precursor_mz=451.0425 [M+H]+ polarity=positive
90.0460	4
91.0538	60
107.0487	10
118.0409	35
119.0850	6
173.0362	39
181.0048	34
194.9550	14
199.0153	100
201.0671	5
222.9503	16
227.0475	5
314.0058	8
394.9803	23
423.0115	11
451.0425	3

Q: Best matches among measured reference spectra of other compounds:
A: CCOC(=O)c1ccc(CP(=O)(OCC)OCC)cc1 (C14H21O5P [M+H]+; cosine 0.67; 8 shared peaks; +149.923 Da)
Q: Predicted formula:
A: C19H20BrN2O4P
Q: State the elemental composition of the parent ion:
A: C19H21BrN2O4P+
Q: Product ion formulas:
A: 394.9803 C15H13BrN2O4P+, 222.9503 C8H4BrN2O+, 91.0538 C7H7+
Q: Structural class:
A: Benzene and substituted derivatives / Anilides
Q: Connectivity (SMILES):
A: CCOP(=O)(Cc1ccc(C(=O)Nc2ccc(Br)cc2C#N)cc1)OCC
Q: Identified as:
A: Ibrolipim
Q: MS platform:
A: Orbitrap ID-X
Q: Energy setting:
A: merged NCE 20/30/60
